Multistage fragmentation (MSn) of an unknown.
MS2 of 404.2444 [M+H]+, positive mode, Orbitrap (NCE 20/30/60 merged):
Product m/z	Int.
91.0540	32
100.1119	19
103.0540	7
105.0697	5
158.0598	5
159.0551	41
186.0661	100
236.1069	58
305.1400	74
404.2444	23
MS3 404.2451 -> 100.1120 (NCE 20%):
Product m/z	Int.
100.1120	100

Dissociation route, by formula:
C24H30N5O+ -(C18H16N4O)-> C6H14N+
1. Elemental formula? C24H29N5O
2. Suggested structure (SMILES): CC1CCN(C(CNC(=O)c2ccccc2Cn2cncn2)c2ccccc2)CC1
